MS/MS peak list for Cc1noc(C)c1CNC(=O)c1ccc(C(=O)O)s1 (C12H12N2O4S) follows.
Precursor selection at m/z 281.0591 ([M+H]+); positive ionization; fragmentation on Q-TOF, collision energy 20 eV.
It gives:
- +++ (> 30 %): 281.0594, 110.0604, 98.0605
- ++ (5–30 %): 263.0492, 172.0064, 154.9801, 86.0599, 68.0498
